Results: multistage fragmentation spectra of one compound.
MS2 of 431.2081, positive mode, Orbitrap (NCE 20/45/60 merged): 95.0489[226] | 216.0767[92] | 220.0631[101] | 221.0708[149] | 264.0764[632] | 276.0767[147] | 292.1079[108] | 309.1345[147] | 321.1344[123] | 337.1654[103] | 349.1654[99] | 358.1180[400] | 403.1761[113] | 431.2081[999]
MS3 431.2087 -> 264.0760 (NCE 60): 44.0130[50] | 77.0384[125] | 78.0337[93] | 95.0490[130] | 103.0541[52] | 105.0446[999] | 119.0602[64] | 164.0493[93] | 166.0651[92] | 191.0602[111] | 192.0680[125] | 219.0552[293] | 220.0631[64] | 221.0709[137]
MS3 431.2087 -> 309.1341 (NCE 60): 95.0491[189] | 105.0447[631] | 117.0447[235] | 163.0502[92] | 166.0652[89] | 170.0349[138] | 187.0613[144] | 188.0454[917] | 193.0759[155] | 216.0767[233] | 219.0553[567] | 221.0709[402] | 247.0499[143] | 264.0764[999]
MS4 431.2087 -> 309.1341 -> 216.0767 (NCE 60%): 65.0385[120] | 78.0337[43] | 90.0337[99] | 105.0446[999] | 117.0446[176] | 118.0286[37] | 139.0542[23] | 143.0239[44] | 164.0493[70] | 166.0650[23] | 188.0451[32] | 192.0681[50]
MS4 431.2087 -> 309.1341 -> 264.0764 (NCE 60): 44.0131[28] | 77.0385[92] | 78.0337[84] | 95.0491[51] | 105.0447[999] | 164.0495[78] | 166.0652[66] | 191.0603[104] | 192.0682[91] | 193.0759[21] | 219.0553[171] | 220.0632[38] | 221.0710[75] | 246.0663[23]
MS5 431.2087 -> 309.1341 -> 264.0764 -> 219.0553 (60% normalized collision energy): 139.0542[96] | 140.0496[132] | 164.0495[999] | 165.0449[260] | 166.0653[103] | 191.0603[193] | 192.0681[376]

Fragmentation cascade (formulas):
C25H27N4O3+ -(C10H17NO)-> C15H10N3O2+
C25H27N4O3+ -(C8H10O)-> C17H17N4O2+ -(C2H7N)-> C15H10N3O2+ -(CH3NO)-> C14H7N2O+
Adduct	[M+H]+
Formula	C25H26N4O3
Class	Diazanaphthalenes / Benzodiazines
Smiles	CCN(CC)c1nc2cc(C(=O)NCc3ccc(C)o3)ccc2c(=O)n1-c1ccccc1
